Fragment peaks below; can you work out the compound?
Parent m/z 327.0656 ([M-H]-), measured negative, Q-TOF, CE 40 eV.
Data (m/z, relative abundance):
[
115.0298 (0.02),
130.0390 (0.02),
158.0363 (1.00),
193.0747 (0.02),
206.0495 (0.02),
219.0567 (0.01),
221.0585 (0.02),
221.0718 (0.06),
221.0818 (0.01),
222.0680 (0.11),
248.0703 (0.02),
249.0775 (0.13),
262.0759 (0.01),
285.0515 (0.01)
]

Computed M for [M-H]-: 327.0656 + 1.0073 = 328.0729
Exam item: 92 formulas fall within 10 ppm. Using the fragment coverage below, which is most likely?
C13H16N2O6S -0.1 ppm, 99%
C16H13ClN4O2 +0.5 ppm, 99%
C15H13N4O3P +1.1 ppm, 99%
Both C16H13ClN4O2 and C13H16N2O6S annotate the same product ions, yet the formula is C16H13ClN4O2 (+0.5 ppm, RDBE 12).
Fragments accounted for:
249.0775 C14H9N4O-, loss of C2H3ClO
221.0718 C14H9N2O-, loss of C2H3ClN2O
158.0363 C8H4N3O-, loss of C8H8ClNO
Fragment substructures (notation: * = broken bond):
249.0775 *Nc1ccc(*)c(C(=O)Nc2ccc3c[nH]nc3c2)c1
158.0363 *C(=O)Nc1ccc2c[nH]nc2c1
Final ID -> CC(=O)Nc1ccc(Cl)c(C(=O)Nc2ccc3c[nH]nc3c2)c1 | C16H13ClN4O2
